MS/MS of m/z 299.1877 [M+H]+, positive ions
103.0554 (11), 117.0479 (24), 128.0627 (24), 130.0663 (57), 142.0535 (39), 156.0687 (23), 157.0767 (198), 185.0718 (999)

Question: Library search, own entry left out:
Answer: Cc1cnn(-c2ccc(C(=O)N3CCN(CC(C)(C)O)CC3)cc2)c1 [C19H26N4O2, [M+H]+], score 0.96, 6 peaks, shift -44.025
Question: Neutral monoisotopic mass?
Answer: 298.1794
Question: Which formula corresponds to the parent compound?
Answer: C17H22N4O
Question: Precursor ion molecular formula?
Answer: C17H23N4O+
Question: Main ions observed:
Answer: 185.0718 C11H9N2O+; 157.0767 C10H9N2+; 130.0663 C9H8N+
Question: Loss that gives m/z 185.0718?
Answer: C6H14N2
Question: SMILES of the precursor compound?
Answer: CNC1CCCN(C(=O)c2ccc(-n3cc(C)cn3)cc2)C1
Question: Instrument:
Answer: Bruker timsTOF Pro 2
Question: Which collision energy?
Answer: 40 eV
Question: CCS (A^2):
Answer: 179.6
